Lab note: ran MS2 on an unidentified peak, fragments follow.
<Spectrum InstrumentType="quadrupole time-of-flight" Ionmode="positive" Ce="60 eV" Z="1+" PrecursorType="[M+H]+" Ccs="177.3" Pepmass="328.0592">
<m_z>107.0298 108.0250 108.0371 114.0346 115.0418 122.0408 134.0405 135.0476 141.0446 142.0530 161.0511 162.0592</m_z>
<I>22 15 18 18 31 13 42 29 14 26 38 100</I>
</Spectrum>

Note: [M+H]+ assumed; M = 328.0592 - 1.0073 = 327.0519 Da.
Accurate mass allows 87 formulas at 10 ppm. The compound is C13H14FN3O2S2 (+2.4 ppm, 8 rings plus double bonds).
Fragment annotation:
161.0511 C9H6FN2+, loss of C4H9NO2S2
142.0530 C9H6N2+, loss of C4H9FNO2S2
141.0446 C9H5N2+, loss of C4H10FNO2S2
The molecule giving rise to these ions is O=S(=O)(c1ccc(-n2cccn2)c(F)c1)N1CCSCC1 (C13H14FN3O2S2).
